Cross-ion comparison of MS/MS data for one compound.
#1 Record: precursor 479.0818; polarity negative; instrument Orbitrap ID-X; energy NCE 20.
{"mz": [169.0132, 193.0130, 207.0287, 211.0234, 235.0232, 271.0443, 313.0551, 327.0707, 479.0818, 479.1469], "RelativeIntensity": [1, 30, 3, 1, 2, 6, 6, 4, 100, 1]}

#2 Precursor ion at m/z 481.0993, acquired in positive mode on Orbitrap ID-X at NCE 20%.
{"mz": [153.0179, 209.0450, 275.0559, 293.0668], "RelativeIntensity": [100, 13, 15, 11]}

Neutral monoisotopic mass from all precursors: 480.0891 from 479.0818 as [M-H]-, 480.0920 from 481.0993 as [M+H]+.
{"formula": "C21H20O13", "fragments": "from the [M+H]+ precursor, 293.0668 C14H13O7+; 275.0559 C14H11O6+; 209.0450 C10H9O5+", "class": "Benzene and substituted derivatives", "smiles": "COc1c(O)cc2c(c1O)C1OC(COC(=O)c3cc(O)c(O)c(O)c3)C(O)C(O)C1OC2=O", "name": "11-o-Galloylbergenin", "reported_from": "Peltophorum africanum, Mallotus japonicus, Lotus japonicus and others"}
